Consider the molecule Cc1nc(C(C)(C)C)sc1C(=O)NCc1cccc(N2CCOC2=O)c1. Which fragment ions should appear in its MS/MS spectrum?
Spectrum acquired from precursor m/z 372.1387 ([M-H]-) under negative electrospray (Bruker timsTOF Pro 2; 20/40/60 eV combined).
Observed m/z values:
msms = [(154.070,999,"C8H12NS-"),(70.996,803),(372.140,705,"C19H22N3O3S-"),(145.077,399,"C9H9N2-"),(217.062,219,"C11H9N2O3-"),(173.072,155,"C10H9N2O-"),(189.068,37,"C10H9N2O2-")]
CCS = 198.4
